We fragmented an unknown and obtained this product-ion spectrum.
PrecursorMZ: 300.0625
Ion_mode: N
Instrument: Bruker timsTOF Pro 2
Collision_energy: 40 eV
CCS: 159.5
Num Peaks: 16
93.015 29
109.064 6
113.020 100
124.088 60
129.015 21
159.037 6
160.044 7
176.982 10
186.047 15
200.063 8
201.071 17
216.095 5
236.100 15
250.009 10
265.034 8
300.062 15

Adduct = [M-H]-
Formula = C12H13F2N3O2S
Groups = aniline nitrogen, sulfonamide, benzene ring, pyrazole, aryl fluoride
Smiles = Cc1nn(C)c(NS(=O)(=O)c2cc(F)ccc2F)c1C
